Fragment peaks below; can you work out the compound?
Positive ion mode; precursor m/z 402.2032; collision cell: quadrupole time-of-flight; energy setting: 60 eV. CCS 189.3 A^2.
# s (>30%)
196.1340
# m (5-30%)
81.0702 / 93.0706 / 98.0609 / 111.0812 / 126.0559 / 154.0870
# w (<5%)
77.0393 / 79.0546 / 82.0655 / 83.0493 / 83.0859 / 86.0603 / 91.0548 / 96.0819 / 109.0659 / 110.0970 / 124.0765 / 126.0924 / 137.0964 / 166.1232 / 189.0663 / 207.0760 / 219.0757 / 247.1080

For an [M+H]+ ion, the uncharged species has mass 402.2032 - 1.0073 = 401.1959 Da.
Filtering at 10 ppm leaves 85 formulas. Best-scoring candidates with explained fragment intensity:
C21H27N3O5 +2.1 ppm, 98%
C19H24FN7O2 -4.1 ppm, 100%
C16H28ClN7O3 +4.3 ppm, 100%
Result: C21H27N3O5 (+2.1 ppm, RDBE 10). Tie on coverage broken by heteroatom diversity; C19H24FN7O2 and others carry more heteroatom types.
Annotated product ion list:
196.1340 C11H18NO2+, loss of C10H10N2O3
154.0870 C8H12NO2+, loss of C13H16N2O3
126.0924 C7H12NO+, loss of C14H16N2O4
126.0559 C6H8NO2+, loss of C15H20N2O3
124.0765 C7H10NO+, loss of C14H18N2O4
111.0812 C7H11O+, loss of C14H17N3O4
98.0609 C5H8NO+, loss of C16H20N2O4
93.0706 C7H9+, loss of C14H19N3O5
81.0702 C6H9+, loss of C15H19N3O5
Fragmentation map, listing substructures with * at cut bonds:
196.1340 *CCCC(=O)N1CCC2(CCOC2)C1
154.0870 *C(=O)N1CCC2(CCOC2)C1
126.0924 *N1CCC2(CCOC2)C1
124.0765 *N1CCC2(CCOC2)C1
Assigned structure COc1cc2ncn(CCCC(=O)N3CCC4(CCOC4)C3)c(=O)c2cc1OC; molecular formula C21H27N3O5.
